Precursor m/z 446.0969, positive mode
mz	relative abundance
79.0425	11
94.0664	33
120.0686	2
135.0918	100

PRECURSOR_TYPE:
[M+Na]+
Candidate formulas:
C19H17ClF3N5O (+0.7 ppm), C12H16F3N9O3S (+6.6 ppm), C15H22FN3O8S (-8.2 ppm); 217 CHNOPSFCl formulas within 10 ppm
Formula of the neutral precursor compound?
C19H17ClF3N5O
What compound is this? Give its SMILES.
Cn1ncc2c1CCCC2Nc1cnn(-c2cccc(C(F)(F)F)c2)c(=O)c1Cl
MS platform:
Bruker timsTOF Pro 2
Collision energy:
60 eV
CCS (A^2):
211.9
